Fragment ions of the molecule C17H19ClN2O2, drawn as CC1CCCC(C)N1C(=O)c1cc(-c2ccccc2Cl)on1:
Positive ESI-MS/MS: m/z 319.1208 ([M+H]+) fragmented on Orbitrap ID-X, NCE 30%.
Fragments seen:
peak 55.0541 67.7
peak 97.1010 36.9
peak 138.9946 12.4
peak 178.0056 17.5
peak 223.0273 100.0
peak 249.0430 45.1
peak 319.1214 20.1
